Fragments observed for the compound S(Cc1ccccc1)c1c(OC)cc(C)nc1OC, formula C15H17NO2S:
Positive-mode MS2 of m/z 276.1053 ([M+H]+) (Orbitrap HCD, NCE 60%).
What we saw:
Product m/z,I
91.054,100
93.057,33
94.065,14
95.073,6
122.060,8
138.037,29
139.045,44
140.070,8
152.070,22
166.032,11
170.027,22
184.043,13
